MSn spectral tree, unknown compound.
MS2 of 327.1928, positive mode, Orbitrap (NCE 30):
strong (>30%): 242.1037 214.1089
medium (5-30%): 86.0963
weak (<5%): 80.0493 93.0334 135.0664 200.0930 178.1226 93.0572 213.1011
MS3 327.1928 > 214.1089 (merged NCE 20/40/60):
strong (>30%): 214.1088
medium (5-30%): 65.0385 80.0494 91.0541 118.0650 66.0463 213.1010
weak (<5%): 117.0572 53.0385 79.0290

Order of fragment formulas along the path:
C17H23N6O+ -(C6H11NO)-> C11H12N5+
adduct: [M+H]+
formula: C17H22N6O
smiles: Cc1nnc2ccc(NCC(c3ccco3)N3CCCCC3)nn12
